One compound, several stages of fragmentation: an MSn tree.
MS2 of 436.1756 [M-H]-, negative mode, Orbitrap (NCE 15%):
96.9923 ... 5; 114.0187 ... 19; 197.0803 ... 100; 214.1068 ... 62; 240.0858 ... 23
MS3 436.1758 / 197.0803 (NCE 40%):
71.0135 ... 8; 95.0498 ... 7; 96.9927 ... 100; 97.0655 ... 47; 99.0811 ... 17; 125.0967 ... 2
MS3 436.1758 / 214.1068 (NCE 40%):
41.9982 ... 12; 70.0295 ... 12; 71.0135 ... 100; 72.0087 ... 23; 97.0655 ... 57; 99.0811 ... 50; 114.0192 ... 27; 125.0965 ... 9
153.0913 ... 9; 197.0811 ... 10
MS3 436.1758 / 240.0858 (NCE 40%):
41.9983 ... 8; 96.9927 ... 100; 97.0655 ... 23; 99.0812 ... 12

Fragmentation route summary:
C25H26NO6-, minus C15H10O2 gives C10H16NO4-
C25H26NO6-, minus C14H12O gives C11H14NO5-
FORMULA: C25H27NO6
CLASS: Carboxylic acids and derivatives / Amino acids, peptides, and analogues
SMILES: O=C(CC(NC(=O)OCC1c2ccccc2-c2ccccc21)C(=O)O)OC1CCCCC1
NAME: Fmoc-Asp(OcHex)-OH
